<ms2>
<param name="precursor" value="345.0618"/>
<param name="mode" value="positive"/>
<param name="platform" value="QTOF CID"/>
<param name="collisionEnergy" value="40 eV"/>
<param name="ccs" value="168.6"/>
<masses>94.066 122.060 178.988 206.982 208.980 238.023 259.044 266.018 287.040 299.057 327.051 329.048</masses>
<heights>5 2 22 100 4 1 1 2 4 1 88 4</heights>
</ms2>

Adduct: [M+H]+
Formula: C15H12ClF3N2O2
Smiles: Cc1ccn(C)c(=O)c1NC(=O)c1ccc(Cl)cc1C(F)(F)F
